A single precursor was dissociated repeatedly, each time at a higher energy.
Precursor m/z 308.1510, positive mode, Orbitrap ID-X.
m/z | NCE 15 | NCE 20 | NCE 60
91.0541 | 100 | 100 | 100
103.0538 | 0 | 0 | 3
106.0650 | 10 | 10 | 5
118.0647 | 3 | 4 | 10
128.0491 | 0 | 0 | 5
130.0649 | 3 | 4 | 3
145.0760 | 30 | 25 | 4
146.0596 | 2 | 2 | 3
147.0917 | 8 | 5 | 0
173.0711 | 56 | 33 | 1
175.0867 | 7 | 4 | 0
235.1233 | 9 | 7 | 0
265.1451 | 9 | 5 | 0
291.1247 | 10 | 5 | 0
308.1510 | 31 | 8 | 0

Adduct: [M+H]+
Fragments: 118.0647 C8H8N+, 91.0541 C7H7+
Formula: C17H17N5O
Smiles: Nc1c(C(=O)NCc2ccccc2)nnn1Cc1ccccc1
